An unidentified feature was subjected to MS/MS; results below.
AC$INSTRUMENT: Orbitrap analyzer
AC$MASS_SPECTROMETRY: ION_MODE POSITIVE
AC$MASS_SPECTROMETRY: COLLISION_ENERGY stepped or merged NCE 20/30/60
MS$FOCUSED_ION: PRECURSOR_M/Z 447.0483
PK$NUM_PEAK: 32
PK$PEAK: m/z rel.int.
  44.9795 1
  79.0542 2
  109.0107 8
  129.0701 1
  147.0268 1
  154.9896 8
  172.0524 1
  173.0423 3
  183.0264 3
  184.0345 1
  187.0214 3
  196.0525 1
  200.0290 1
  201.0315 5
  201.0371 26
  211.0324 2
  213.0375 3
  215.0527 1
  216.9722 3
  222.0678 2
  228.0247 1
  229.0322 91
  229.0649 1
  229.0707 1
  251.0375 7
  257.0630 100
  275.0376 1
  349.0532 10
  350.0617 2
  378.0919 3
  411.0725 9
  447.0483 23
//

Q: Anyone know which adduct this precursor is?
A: [M+H]+
Q: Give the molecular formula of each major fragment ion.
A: 411.0725 C22H19O4S2+, 257.0630 C15H13O2S+, 229.0322 C13H9O2S+, 201.0371 C12H9OS+, 109.0107 C6H5S+
Q: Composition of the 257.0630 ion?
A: C15H13O2S+
Q: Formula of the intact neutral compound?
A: C22H19ClO4S2
Q: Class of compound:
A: Benzenesulfonyl compounds
Q: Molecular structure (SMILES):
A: CS(=O)(=O)c1ccc(C(=O)C2=C(Sc3ccccc3)C3CCC(C3)C2=O)c(Cl)c1
Q: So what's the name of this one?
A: Benzobicyclon
